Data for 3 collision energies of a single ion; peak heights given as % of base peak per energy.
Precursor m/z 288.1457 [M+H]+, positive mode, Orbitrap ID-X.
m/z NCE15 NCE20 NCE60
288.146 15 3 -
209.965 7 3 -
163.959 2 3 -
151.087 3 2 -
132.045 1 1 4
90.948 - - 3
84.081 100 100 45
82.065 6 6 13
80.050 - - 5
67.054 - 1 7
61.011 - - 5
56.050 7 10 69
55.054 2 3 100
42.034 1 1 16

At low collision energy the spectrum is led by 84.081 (C5H10N+); at high energy, 55.054 (C4H7+) takes over.
Q: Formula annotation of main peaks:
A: 84.081 C5H10N+; 82.065 C5H8N+; 56.050 C3H6N+; 55.054 C4H7+; 42.034 C2H4N+
Q: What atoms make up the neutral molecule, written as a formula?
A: C14H17N5O2
Q: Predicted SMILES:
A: O=C(Nc1ccccc1O)c1cn(C2CCNCC2)nn1
